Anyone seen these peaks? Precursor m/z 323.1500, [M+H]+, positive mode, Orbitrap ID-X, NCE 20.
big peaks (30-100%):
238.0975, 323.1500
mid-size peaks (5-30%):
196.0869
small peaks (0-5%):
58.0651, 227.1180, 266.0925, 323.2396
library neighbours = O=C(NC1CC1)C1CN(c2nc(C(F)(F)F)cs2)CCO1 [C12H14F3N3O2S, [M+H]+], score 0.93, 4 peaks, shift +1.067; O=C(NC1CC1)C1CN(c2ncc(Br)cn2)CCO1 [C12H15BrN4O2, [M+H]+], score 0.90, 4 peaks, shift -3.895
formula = C18H18N4O2
precursor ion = C18H19N4O2+
smiles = N#Cc1cc2ccccc2nc1N1CCOC(C(=O)NC2CC2)C1
name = 4-(3-cyanoquinolin-2-yl)-N-cyclopropylmorpholine-2-carboxamide
